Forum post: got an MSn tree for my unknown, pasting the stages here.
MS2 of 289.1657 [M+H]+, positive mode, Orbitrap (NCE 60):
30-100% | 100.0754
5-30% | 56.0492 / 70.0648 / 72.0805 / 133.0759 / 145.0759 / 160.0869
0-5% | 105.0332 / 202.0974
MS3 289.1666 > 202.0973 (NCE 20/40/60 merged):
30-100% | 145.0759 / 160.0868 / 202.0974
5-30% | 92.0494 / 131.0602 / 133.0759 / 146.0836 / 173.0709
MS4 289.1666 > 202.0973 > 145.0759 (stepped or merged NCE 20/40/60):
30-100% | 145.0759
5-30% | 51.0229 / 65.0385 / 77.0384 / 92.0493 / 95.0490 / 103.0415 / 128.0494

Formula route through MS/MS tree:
C15H21N4O2+ -(C4H9NO)-> C11H12N3O+ -(C2H3NO)-> C9H9N2+
Formula:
C15H20N4O2
Identify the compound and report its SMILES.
Cn1c(CNC(=O)CN2CCOCC2)nc2ccccc21
Any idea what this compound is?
N-[(1-methylbenzimidazol-2-yl)methyl]-2-morpholin-4-ylacetamide
